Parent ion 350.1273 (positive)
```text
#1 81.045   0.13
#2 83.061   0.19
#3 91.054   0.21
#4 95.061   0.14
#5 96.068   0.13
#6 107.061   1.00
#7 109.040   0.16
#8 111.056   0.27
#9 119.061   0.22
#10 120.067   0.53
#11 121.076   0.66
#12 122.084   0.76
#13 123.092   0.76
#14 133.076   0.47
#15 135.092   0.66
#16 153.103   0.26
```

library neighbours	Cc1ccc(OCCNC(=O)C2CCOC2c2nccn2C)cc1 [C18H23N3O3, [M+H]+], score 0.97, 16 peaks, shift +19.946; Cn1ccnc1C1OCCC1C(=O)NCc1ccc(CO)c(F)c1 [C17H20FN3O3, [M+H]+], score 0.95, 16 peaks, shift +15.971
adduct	[M+H]+
neutral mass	349.1193
formula	C17H20ClN3O3
smiles	Cn1ccnc1C1OCCC1C(=O)NCCOc1ccc(Cl)cc1
instrument	Bruker timsTOF Pro 2
collision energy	60 eV
ccs	176.4
